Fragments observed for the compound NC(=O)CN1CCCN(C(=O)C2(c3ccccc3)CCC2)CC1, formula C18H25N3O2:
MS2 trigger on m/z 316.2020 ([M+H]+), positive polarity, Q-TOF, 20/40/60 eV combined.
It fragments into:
91.055:40 103.055:42 116.062:7 131.086:100 158.129:10 216.139:12 271.181:13 316.203:84
CCS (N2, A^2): 172.5
